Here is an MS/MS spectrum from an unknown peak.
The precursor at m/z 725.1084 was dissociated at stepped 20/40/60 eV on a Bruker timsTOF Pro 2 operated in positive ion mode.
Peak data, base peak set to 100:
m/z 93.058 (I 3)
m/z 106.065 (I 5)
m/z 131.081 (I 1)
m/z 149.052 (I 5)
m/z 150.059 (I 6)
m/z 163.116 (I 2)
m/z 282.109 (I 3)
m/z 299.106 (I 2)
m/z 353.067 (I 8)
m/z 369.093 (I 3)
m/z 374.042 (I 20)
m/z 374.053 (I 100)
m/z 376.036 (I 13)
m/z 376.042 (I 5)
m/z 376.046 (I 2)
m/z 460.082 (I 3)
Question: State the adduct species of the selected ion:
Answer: [2M+Na]+
Question: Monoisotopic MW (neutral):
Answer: 351.0599
Question: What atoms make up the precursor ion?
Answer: C32H34N2NaO8S4+
Question: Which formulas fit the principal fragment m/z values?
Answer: 150.059 C5H12NO2S+, 149.052 C5H11NO2S+, 106.065 C7H8N+, 93.058 C6H7N+
Question: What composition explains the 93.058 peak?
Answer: C6H7N+
Question: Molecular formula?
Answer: C16H17NO4S2
Question: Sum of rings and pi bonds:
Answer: 9
Question: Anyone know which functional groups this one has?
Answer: carboxylic acid, aniline nitrogen, sulfonamide, benzene ring, thiophene
Question: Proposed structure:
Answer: O=C(O)c1csc(S(=O)(=O)N(CC2CCC2)c2ccccc2)c1
